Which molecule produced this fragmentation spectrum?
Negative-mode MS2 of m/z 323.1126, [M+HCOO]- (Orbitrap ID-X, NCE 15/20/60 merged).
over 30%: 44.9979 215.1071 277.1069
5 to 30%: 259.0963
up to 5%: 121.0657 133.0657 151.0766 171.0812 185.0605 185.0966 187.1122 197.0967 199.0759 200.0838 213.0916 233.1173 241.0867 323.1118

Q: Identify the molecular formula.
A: C15H18O5
Q: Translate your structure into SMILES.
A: C1(C)=C2C(=O)C=C(CO)C2C2OC(=O)C(C)C2C(O)C1
Q: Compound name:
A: 11beta,13-Dihydrolactucin
Q: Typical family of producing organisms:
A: Asteraceae
